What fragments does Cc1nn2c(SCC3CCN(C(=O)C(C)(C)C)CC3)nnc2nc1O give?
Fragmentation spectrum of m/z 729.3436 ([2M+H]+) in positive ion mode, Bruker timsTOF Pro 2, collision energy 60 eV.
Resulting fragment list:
strong (>30%): 98.097 [C6H12N+] 182.154 [C11H20NO+]
medium (5-30%): 184.029 [C5H6N5OS+]
